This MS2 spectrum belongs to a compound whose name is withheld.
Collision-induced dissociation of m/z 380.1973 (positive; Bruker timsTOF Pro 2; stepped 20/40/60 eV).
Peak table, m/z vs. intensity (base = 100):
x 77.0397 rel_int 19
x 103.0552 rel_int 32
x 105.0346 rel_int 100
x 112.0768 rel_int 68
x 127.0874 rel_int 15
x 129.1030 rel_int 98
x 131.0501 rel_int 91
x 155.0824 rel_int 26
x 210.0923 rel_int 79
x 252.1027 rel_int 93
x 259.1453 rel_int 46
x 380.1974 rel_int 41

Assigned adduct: [M+H]+. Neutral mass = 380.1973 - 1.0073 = 379.1900 Da.
Entry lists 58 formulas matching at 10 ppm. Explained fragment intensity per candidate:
C15H25N9OS -0.7 ppm, 100%
C22H25N3O3 +1.1 ppm, 100%
C16H26N7O2P +3.9 ppm, 100%
C15H22FN9O2 +5.2 ppm, 100%
Result: C22H25N3O3 (+1.1 ppm, RDBE 12). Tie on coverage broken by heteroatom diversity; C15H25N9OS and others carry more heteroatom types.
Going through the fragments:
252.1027 C16H14NO2+, loss of C6H12N2O
210.0923 C14H12NO+, loss of C8H14N2O2
131.0501 C9H7O+, loss of C13H19N3O2
129.1030 C6H13N2O+, loss of C16H13NO2
105.0346 C7H5O+, loss of C15H21N3O2; benzoyl
Candidate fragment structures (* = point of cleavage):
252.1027 *C(=O)CC(NC(=O)c1ccccc1)c1ccccc1
210.0923 *C(NC(=O)c1ccccc1)c1ccccc1
131.0501 *C(=O)CC(*)c1ccccc1
129.1030 *N1CCC(C(N)=O)CC1
Assigned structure NC(=O)C1CCN(C(=O)CC(NC(=O)c2ccccc2)c2ccccc2)CC1; molecular formula C22H25N3O3.
